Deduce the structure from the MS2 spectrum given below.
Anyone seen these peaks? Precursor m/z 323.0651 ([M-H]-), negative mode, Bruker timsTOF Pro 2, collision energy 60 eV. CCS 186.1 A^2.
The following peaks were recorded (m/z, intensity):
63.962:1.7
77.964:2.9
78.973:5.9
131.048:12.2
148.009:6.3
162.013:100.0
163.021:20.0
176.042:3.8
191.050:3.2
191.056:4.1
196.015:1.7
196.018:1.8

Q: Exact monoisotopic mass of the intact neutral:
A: 324.0715
Q: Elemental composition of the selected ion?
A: C13H15N4O2S2-
Q: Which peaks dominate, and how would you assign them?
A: 176.042 C9H8N2S-; 162.013 C7H4N3S-; 78.973 HNO2S-
Q: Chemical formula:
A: C13H16N4O2S2
Q: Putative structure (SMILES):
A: CCn1c(SCCCC#N)nc2cc(S(N)(=O)=O)ccc21
